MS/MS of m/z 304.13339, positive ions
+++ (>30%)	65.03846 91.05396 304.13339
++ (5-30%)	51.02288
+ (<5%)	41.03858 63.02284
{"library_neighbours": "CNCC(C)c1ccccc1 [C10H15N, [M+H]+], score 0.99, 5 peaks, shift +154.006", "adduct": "[M+H]+", "candidate_formulas": "C12H19ClFN5O (-0.3 ppm), C20H17NO2 (+0.6 ppm), C13H17N7S (-1.7 ppm), C12H21N3O4S (+2.8 ppm); 19 CHNOPSFCl formulas within 5 ppm", "formula": "C20H17NO2", "fragments": "91.05396 C7H7+; 51.02288 C4H3+", "diagnostic_ions": "91.05396 = benzyl/tropylium", "groups": "ketone, benzene ring, pyridine", "smiles": "O=C1CCCc2c1c1ccccc1c(=O)n2Cc1ccccc1", "instrument": "Orbitrap ID-X, MSn scans merged into one pseudo-MS2", "collision_energy": "NCE 20/30/40/60 merged"}
